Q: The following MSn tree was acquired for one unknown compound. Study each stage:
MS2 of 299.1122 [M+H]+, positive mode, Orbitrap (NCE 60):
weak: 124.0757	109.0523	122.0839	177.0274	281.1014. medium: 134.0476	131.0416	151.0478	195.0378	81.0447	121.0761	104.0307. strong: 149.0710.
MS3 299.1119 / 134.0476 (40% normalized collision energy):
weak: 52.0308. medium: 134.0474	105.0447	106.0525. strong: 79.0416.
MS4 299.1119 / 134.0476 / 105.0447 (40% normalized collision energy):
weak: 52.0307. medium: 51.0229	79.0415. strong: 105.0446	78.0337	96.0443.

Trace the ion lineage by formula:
C13H14F3N4O+, minus C6H8F3N2 gives C7H6N2O+, minus CHO gives C6H5N2+
1. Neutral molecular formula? C13H13F3N4O
2. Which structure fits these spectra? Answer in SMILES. CCc1ccncc1NC(=O)c1ccn(CC(F)(F)F)n1
